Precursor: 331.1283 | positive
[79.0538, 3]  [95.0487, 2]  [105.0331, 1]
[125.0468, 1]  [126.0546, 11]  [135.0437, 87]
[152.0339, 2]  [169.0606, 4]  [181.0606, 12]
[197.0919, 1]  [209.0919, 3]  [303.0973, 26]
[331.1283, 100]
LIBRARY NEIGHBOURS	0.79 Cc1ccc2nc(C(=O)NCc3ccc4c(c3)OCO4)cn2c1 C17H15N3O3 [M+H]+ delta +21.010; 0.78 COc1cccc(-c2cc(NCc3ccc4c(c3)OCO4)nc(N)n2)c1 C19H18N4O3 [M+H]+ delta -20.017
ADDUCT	[M+H]+
CANDIDATE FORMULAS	C17H18N2O5 (-1.7 ppm), C23H16F2 (-3.0 ppm), C8H17F3N8OS (+3.7 ppm), C10H18N8O3S (-3.7 ppm), C11H23ClN2O7 (+5.0 ppm); 30 CHNOPSFCl formulas within 5 ppm
FORMULA	C17H18N2O5
DIAGNOSTIC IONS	135.0437 = methylenedioxybenzyl or methoxybenzoyl
GROUPS	amide; benzene ring; pyridine
SMILES	CCOc1cn(C)c(C(=O)NCc2ccc3c(c2)OCO3)cc1=O
INSTRUMENT	Orbitrap ID-X
COLLISION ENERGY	NCE 20/45/60 merged
